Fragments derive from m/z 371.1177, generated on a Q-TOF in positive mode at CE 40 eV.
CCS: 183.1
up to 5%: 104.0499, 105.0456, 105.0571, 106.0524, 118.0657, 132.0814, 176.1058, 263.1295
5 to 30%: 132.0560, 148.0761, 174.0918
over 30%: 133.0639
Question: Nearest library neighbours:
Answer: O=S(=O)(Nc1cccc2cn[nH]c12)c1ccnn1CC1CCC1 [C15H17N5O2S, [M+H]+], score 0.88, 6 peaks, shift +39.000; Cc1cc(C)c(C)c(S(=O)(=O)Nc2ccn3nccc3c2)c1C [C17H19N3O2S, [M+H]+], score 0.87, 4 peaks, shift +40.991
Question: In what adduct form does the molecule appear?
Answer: [M+H]+
Question: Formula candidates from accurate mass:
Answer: C18H18N4O3S (+1.2 ppm), C14H22F3N2O2PS (+3.4 ppm), C10H19FN6O6S (+9.0 ppm); 123 CHNOPSFCl formulas within 10 ppm
Question: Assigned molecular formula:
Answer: C18H18N4O3S
Question: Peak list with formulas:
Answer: 174.0918 C11H12NO+; 148.0761 C9H10NO+; 132.0560 C7H6N3+; 104.0499 C7H6N+
Question: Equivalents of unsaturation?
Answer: 12
Question: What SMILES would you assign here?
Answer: CC(=O)N1c2ccc(S(=O)(=O)Nc3cccc4cn[nH]c34)cc2CC1C
